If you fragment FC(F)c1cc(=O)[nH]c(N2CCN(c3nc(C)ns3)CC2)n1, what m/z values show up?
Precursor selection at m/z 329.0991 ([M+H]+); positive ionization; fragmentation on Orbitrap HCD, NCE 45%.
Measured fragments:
Peak: 329.099 / 11.6; Peak: 232.035 / 8.5; Peak: 214.079 / 31.7; Peak: 188.063 / 100.0; Peak: 145.021 / 4.5; Peak: 142.043 / 37.2; Peak: 101.017 / 15.4; Peak: 74.006 / 5.1
